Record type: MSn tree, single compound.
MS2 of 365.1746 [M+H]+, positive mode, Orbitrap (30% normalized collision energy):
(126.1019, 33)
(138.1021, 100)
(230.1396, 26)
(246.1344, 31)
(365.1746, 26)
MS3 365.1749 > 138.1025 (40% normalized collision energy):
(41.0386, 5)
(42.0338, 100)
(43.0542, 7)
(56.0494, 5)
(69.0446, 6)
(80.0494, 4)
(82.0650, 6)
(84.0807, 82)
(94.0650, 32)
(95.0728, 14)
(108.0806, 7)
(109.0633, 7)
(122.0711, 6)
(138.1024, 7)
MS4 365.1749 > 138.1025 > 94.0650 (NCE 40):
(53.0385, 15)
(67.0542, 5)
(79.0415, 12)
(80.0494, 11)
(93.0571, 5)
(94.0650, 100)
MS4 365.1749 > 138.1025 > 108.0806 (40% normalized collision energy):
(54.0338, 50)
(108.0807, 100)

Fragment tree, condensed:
C16H25N6O2S+ -(C9H13N3O2S)-> C7H12N3+ -(CH4N2)-> C6H8N+
C16H25N6O2S+ -(C9H13N3O2S)-> C7H12N3+ -(H2N2)-> C7H10N+
Determine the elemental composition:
C16H24N6O2S
Suggested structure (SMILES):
CC(C)c1nnc(CNc2ccc(S(=O)(=O)N3CCCC3)cn2)n1C
